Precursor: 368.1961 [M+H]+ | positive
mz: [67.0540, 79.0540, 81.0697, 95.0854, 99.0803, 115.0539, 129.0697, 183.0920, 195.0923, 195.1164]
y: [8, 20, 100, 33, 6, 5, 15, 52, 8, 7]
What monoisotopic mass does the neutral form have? 367.1896
Identify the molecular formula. C21H25N3O3
Identify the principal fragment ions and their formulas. 183.0920 C12H11N2+; 95.0854 C7H11+; 81.0697 C6H9+
Identify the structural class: Pyrazines
Functional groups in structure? carboxylic acid, amide, benzene ring
In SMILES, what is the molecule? Cc1nc(C)c(-c2ccc(C3CCC(CC(=O)O)CC3)cc2)nc1C(N)=O
Instrument: Orbitrap ID-X
Energy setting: NCE 60%
